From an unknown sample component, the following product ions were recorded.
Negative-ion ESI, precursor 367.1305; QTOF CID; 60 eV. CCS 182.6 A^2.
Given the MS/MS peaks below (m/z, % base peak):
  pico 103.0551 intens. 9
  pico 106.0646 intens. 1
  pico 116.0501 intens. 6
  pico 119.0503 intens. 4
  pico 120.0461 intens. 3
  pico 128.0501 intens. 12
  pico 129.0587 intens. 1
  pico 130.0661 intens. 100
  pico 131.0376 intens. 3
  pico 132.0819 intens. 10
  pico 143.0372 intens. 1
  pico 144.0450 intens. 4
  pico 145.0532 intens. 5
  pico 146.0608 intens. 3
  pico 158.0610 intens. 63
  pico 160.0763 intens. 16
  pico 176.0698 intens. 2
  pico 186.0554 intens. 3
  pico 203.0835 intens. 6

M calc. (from [M-H]-): 367.1305 + 1.0073 = 368.1378 Da
104 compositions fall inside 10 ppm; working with C20H20N2O5 (+1.5 ppm; RDBE 12).
Candidate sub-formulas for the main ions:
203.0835 C11H11N2O2-, loss of C9H8O3
160.0763 C10H10NO-, loss of C10H9NO4
158.0610 C10H8NO-, loss of C10H11NO4
145.0532 C9H7NO-, loss of C11H12NO4
132.0819 C9H10N-, loss of C11H9NO5
130.0661 C9H8N-, loss of C11H11NO5
128.0501 C9H6N-, loss of C11H13NO5
116.0501 C8H6N-, loss of C12H13NO5
103.0551 C8H7-, loss of C12H12N2O5
This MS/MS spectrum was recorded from COc1ccc(CNC(=O)C2CC(=O)N(C)c3ccccc32)cc1C(=O)O, which has the formula C20H20N2O5.
